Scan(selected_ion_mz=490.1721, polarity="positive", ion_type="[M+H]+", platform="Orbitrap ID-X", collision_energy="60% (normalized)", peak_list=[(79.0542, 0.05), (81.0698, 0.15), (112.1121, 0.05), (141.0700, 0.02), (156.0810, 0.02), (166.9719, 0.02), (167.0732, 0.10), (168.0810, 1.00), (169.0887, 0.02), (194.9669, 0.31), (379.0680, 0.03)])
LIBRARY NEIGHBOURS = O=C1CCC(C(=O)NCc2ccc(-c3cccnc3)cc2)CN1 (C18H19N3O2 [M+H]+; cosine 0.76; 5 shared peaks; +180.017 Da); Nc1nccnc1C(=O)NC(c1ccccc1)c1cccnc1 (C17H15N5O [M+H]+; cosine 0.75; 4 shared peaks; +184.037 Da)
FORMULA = C28H28ClN3OS
PRECURSOR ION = C28H29ClN3OS+
CLASS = Organoheterocyclic compounds > Pyridines and derivatives > Phenylpyridines
SMILES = CNC1CCC(N(Cc2cccc(-c3ccncc3)c2)C(=O)c2sc3ccccc3c2Cl)CC1
